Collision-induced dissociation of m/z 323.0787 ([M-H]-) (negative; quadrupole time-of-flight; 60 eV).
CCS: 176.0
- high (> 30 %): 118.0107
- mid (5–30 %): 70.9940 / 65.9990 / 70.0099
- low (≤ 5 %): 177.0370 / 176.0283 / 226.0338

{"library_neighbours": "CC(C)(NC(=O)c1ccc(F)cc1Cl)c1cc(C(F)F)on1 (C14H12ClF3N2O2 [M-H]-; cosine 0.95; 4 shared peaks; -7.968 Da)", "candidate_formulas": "C14H14F2N4OS (+1.0 ppm), C11H21ClN4OS2 (+4.5 ppm), C15H17ClN2O4 (-5.3 ppm), C9H17FN6O2S2 (+6.6 ppm), C7H19F2N4O4PS (+8.4 ppm); 73 CHNOPSFCl formulas within 10 ppm", "formula": "C14H14F2N4OS", "precursor_ion": "C14H13F2N4OS-", "groups": "thiophene; pyrimidine", "name": "N-{[5-(difluoromethyl)-1,2-oxazol-3-yl]methyl}-6-ethyl-2-methylthieno[2,3-d]pyrimidin-4-amine", "smiles": "n1oc(C(F)F)cc1CNc1nc(C)nc2sc(CC)cc12"}
